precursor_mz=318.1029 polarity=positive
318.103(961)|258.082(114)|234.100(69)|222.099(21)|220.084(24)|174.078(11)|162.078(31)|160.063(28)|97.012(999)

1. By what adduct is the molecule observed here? [M+H]+
2. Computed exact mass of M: 317.0946
3. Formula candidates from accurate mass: C9H19NO11 (-0.6 ppm), C14H15N5O2S (+3.1 ppm), C8H18Cl2FN7O (+7.0 ppm), C19H15N3S (-9.6 ppm); 57 CHNOPSFCl formulas within 10 ppm
4. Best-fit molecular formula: C14H15N5O2S
5. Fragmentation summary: 258.082 C12H12N5S+, 234.100 C10H12N5O2+, 97.012 C5H5S+
6. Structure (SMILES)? COC(=O)Cn1ncc2c(N(C)Cc3ccsc3)ncnc21
7. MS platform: Bruker timsTOF Pro 2
8. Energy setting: 20/40/60 eV combined
9. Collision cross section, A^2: 172.0
